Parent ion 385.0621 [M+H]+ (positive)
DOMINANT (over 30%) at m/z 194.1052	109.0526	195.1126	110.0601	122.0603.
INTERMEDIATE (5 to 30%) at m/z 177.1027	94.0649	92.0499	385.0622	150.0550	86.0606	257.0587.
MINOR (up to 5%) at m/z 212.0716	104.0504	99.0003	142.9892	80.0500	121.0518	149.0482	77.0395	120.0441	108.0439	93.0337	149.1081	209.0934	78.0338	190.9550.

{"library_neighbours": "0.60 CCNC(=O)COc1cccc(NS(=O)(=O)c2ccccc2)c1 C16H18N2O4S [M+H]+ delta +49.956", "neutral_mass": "384.0547", "formula": "C16H17ClN2O5S", "fragments": "195.1126 C10H15N2O2+; 194.1052 C10H14N2O2+; 110.0601 C6H8NO+", "smiles": "CCNC(=O)COc1cccc(NS(=O)(=O)c2cccc(Cl)c2O)c1", "instrument": "Bruker timsTOF Pro 2", "collision_energy": "20/40/60 eV combined", "ccs": "177.4"}
